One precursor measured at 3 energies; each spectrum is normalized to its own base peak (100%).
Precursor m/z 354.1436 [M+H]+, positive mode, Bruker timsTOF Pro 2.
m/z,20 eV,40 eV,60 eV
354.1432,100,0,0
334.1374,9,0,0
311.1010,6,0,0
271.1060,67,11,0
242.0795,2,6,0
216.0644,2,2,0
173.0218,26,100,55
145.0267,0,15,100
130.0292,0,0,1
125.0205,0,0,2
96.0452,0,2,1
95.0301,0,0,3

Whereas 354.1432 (C17H19F3N3O2+) is the most intense fragment under gentle conditions, 145.0267 (C7H4F3+) prevails under harsh ones.
- Fragment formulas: 271.1060 C13H14F3N2O+; 173.0218 C8H4F3O+; 145.0267 C7H4F3+
- Molecular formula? C17H18F3N3O2
- In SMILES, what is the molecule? Cc1cc(CN2CCN(C(=O)c3ccccc3C(F)(F)F)CC2)on1
